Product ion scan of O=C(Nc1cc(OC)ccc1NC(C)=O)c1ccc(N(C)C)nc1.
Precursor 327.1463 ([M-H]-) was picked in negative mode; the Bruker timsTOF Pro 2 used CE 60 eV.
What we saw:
Dominant, 30-100% at m/z 121.041 [C6H5N2O-] 236.071 237.078.
Intermediate, 5-30% at m/z 148.027 148.033 149.039 208.052 209.058 222.055 252.099 254.096.
Minor, 0-5% at m/z 107.060 [C6H7N2-] 149.036 208.056 209.070 [C13H9N2O-].
Ion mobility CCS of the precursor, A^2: 186.5
